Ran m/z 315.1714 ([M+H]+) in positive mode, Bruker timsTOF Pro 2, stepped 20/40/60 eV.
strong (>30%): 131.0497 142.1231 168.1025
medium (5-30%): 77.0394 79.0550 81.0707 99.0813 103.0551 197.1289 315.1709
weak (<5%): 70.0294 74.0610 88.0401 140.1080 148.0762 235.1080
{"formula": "C18H22N2O3", "fragments": "197.1289 C10H17N2O2+; 168.1025 C9H14NO2+; 142.1231 C8H16NO+; 131.0497 C9H7O+; 103.0551 C8H7+; 81.0707 C6H9+; 79.0550 C6H7+; 77.0394 C6H5+", "diagnostic_ions": "77.0394 = phenyl", "rdbe": "9", "groups": "urea; benzene ring; morpholine; furan", "name": "N-[(1-benzofuran-3-yl)methyl]-6-oxa-9-azaspiro[4.5]decane-9-carboxamide", "smiles": "O=C(NCc1coc2ccccc12)N1CCOC2(CCCC2)C1"}
